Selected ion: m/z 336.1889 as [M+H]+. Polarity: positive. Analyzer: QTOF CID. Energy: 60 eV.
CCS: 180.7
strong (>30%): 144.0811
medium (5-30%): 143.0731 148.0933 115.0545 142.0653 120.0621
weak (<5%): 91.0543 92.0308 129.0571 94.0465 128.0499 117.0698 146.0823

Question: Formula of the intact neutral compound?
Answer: C18H23F2N3O
Question: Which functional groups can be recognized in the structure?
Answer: amide; tertiary amine; benzene ring; indole; piperidine
Question: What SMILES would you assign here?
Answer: Cc1ccc2c(CC(=O)NC3CCN(CC(F)F)CC3)c[nH]c2c1
Question: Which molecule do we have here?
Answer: N-[1-(2,2-difluoroethyl)piperidin-4-yl]-2-(6-methyl-1H-indol-3-yl)acetamide
